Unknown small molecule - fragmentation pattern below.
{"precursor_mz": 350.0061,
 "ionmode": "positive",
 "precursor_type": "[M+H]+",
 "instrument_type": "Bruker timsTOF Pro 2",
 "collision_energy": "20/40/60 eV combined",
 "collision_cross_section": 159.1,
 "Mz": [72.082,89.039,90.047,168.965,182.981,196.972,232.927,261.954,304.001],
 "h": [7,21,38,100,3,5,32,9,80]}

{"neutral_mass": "348.9983", "precursor_ion": "C12H17BrNO4S+", "fragments": "304.001 C11H15BrNO2S+; 168.965 C7H6Br+; 90.047 C7H6+", "neutral_losses": "CH2O2 (formic acid (or H2O + CO)) to 304.001", "formula": "C12H16BrNO4S", "rdbe": "5", "groups": "carboxylic acid; sulfonamide; benzene ring; aryl bromide", "smiles": "CCCN(CC(=O)O)S(=O)(=O)c1cccc(C)c1Br", "name": "2-(N-propyl-2-bromo-3-methylbenzenesulfonamido)acetic acid"}
